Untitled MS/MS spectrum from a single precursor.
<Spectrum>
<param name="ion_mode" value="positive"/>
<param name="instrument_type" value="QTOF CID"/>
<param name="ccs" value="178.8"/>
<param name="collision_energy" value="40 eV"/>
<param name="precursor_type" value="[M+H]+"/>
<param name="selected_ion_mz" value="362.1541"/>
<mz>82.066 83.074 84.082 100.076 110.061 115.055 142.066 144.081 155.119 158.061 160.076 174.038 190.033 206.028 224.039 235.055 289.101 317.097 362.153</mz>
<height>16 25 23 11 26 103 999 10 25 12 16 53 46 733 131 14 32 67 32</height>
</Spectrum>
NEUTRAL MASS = 361.1460
PRECURSOR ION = C18H24N3O3S+
FRAGMENTS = 317.097 C16H17N2O3S+, 289.101 C15H17N2O2S+, 206.028 C10H8NO2S+, 190.033 C10H8NOS+, 142.066 C10H8N+
NEUTRAL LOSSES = C2H7N (dimethylamine or ethylamine) to 317.097
DIAGNOSTIC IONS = 84.082 = tetrahydropyridinium (piperidine type)
FORMULA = C18H23N3O3S
RDBE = 9
GROUPS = amide, sulfonamide, benzene ring, pyridine, piperidine
SMILES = Cc1cnc2c(S(=O)(=O)N3CCCC(C(=O)N(C)C)C3)cccc2c1
